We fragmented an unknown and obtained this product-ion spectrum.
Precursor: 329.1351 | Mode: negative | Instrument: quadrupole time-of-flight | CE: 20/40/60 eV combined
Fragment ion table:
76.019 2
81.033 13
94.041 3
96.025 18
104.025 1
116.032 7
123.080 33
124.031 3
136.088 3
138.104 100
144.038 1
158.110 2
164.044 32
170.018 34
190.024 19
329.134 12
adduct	[M-H]-
formula	C13H17F3N6O
smiles	CCCc1cc(NC(=O)Nc2ccn(CC(F)(F)F)n2)n(C)n1
